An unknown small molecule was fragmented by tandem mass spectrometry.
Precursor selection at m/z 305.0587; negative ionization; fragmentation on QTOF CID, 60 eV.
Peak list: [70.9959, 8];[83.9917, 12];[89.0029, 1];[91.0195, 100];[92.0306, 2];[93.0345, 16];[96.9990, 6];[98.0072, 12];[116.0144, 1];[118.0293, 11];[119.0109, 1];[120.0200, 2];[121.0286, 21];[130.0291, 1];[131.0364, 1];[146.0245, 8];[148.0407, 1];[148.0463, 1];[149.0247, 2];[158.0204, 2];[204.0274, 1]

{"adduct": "[M-H]-", "neutral_mass": "306.0674", "precursor_ion": "C14H13N2O4S-", "fragments": "146.0245 C8H4NO2-, 121.0286 C7H5O2-, 118.0293 C7H4NO-, 98.0072 C4H4NS-, 96.9990 C4H3NS-, 93.0345 C6H5O-, 91.0195 C6H3O-, 83.9917 C3H2NS-", "formula": "C14H14N2O4S", "rdbe": "9", "groups": "amide; alcohol; benzene ring; thiazole", "smiles": "O=C(NC(CO)Cc1cncs1)c1ccc2c(c1)OCO2", "name": "N-[1-hydroxy-3-(1,3-thiazol-5-yl)propan-2-yl]-1,3-dioxaindane-5-carboxamide"}
